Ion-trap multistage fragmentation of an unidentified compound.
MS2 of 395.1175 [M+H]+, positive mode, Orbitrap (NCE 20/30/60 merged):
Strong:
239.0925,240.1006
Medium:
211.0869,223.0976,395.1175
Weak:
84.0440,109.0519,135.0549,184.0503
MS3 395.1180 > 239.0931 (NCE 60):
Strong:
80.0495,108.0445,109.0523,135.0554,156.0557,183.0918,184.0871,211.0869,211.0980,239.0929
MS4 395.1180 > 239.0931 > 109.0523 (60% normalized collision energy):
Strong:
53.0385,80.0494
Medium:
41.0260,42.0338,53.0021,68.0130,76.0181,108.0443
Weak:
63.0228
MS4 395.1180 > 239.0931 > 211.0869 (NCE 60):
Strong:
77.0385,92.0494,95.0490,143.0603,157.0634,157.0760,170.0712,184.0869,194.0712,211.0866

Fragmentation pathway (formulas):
C20H19N4O3S+ -(C7H8O2S)-> C13H11N4O+ -(N2)-> C13H11N2O+
What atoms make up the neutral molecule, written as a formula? C20H18N4O3S
Best-matching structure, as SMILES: Cc1ccc(S(=O)(=O)c2c(Nc3ccccc3)[nH]n3c(=O)cc(C)nc23)cc1
